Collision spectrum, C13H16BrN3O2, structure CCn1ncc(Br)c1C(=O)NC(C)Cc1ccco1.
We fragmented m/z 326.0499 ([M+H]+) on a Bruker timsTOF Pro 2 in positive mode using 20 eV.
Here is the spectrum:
w, <5%:
298.0174	217.9938	137.0963	81.0341
m, 5-30%:
244.0087	215.9768	200.9660	174.9870	172.9347	81.0703
s, >30%:
326.0506	189.9613	109.0653
